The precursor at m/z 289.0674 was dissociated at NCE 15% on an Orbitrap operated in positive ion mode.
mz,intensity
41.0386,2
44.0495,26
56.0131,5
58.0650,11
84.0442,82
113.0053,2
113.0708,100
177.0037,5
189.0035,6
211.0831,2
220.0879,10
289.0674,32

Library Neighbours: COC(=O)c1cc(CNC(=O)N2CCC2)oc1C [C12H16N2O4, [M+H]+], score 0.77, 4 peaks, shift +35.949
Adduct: [M+H]+
Formula: C11H16N2O3S2
Precursor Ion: C11H17N2O3S2+
Smiles: CCS(=O)(=O)c1ccc(CNC(=O)N2CCC2)s1
